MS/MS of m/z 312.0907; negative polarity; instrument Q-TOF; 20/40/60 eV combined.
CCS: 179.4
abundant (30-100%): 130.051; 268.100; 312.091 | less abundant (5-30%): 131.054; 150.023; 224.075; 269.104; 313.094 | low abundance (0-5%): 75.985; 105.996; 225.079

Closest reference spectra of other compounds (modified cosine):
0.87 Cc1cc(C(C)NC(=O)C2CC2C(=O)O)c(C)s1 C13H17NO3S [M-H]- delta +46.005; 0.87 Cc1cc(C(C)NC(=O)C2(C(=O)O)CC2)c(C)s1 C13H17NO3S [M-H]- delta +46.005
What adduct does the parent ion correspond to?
[M-H]-
What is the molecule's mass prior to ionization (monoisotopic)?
313.0984
Formula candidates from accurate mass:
C14H19NO5S (-1.3 ppm), C11H20FNO6S (-5.0 ppm), C16H21Cl2NO (-6.5 ppm), C11H18ClF2N3O3 (-8.0 ppm); 45 CHNOPSFCl formulas within 10 ppm
Based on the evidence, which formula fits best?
C14H19NO5S
2D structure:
Cc1cccc(C)c1CS(=O)(=O)N1CCOC(C(=O)O)C1
